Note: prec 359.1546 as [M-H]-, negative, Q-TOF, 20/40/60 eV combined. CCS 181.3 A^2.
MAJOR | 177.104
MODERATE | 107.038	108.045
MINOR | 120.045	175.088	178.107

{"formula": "C18H24N4O2S", "smiles": "CCc1cnc(CCNC(=O)N2CCN(c3ccccc3O)CC2)s1"}
